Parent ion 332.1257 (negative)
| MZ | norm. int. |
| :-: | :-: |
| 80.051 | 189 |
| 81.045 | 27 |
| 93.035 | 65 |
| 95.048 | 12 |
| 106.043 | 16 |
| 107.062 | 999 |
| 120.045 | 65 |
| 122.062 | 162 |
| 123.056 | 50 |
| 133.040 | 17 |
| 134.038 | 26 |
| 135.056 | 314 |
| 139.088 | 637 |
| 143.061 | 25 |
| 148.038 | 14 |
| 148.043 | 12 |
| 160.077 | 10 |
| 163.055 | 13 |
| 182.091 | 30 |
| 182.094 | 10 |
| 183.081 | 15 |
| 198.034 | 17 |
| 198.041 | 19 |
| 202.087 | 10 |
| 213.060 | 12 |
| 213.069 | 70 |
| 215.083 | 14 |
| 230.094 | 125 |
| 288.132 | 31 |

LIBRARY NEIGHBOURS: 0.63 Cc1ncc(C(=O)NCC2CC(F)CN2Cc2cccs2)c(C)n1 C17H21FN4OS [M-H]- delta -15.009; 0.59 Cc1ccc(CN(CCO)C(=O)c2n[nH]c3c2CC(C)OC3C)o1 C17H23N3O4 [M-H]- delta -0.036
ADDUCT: [M-H]-
NEUTRAL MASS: 333.1325
FORMULA: C16H19N3O5
NAME: 5-[1-(2-methoxyethyl)-5-methyl-1H-pyrazole-4-carbonyl]-4H,5H,6H,7H-furo[3,2-c]pyridine-4-carboxylic acid
SMILES: Cc1c(C(=O)N2CCc3occc3C2C(=O)O)cnn1CCOC
INSTRUMENT: Bruker timsTOF Pro 2
COLLISION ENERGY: 40 eV
CCS: 176.4
